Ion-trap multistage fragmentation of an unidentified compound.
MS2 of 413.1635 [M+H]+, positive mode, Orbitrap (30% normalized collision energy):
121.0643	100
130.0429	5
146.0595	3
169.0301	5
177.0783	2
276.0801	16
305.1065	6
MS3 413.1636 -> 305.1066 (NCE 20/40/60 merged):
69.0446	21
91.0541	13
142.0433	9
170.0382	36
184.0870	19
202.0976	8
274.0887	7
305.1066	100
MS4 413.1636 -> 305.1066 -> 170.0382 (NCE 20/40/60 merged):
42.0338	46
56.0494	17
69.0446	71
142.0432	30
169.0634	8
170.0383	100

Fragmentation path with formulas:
C21H25N4O3S+ -(C7H8O)-> C14H17N4O2S+ -(C8H9NO)-> C6H8N3OS+
Question: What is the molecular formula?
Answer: C21H24N4O3S
Question: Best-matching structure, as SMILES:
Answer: COc1ccc(CNC(=O)CSc2nnc(COc3ccccc3C)n2C)cc1
Question: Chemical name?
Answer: N-(4-methoxybenzyl)-2-({4-methyl-5-[(2-methylphenoxy)methyl]-4H-1,2,4-triazol-3-yl}sulfanyl)acetamide
